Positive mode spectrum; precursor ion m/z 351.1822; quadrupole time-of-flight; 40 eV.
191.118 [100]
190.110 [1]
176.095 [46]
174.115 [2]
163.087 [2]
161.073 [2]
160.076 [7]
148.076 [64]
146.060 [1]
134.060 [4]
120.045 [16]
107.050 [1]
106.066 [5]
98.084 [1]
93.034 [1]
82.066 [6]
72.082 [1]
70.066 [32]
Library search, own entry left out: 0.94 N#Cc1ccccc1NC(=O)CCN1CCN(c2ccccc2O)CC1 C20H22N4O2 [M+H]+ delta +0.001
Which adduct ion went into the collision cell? [M+H]+
Neutral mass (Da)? 350.1743
Which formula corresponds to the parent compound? C20H22N4O2
Product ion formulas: 191.118 C11H15N2O+; 176.095 C10H12N2O+; 160.076 C10H10NO+; 148.076 C9H10NO+; 120.045 C7H6NO+; 106.066 C7H8N+; 82.066 C5H8N+; 70.066 C4H8N+
Which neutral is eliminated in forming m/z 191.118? C9H8N2O
SMILES: Cn1c(CN2CCN(c3ccccc3O)CC2)nc2ccccc2c1=O
